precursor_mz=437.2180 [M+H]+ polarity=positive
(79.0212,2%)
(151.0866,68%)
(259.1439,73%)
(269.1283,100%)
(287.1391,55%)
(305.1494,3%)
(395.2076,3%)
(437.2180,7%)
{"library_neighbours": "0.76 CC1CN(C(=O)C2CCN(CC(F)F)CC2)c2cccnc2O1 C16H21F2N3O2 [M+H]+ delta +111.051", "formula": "C24H28N4O4", "fragments": "269.1283 C16H17N2O2+, 259.1439 C15H19N2O2+, 151.0866 C8H11N2O+", "rdbe": "13", "name": "N,N'-bis[3-(acetylamino)phenyl]cyclohexane-1,4-dicarboxamide", "smiles": "CC(=O)Nc1cccc(NC(=O)C2CCC(C(=O)Nc3cccc(NC(C)=O)c3)CC2)c1", "instrument": "Orbitrap ID-X", "collision_energy": "NCE 15%"}
